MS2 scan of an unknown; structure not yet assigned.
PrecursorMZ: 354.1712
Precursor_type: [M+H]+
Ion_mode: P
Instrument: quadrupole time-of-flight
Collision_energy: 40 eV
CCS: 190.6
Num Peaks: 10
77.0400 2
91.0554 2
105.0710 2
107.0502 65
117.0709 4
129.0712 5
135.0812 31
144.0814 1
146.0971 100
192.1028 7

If [M+H]+ is correct, the neutral compound is 354.1712 - 1.0073 = 353.1639 Da.
Within 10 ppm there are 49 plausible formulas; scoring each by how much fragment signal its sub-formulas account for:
C18H24FNO5 +0.2 ppm, 100%
C14H23N7O2S +1.5 ppm, 100%
C21H23NO4 +3.4 ppm, 100%
C19H20FN5O -3.6 ppm, 100%
C16H24ClN5O2 +5.9 ppm, 100%
Tie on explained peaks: C21H23NO4 vs C18H24FNO5. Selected C21H23NO4 at +3.4 ppm, RDBE 11.
Fragment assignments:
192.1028 C11H14NO2+, loss of C10H10O2
146.0971 C10H12N+, loss of C11H12O4
135.0812 C9H11O+, loss of C12H13NO3
129.0712 C10H9+, loss of C11H15NO4
117.0709 C9H9+, loss of C12H15NO4
107.0502 C7H7O+, loss of C14H17NO3; hydroxybenzyl
Rough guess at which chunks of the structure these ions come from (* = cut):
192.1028 *N1CCC(C(=O)O)(c2ccccc2)C1
146.0971 *N1CCC(*)(c2ccccc2)C1
135.0812 *Cc1ccc(OCC)cc1
What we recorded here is 1-[2-(4-ethoxyphenyl)acetyl]-3-phenylpyrrolidine-3-carboxylic acid, with formula C21H23NO4 and SMILES CCOc1ccc(CC(=O)N2CCC(C(=O)O)(c3ccccc3)C2)cc1.
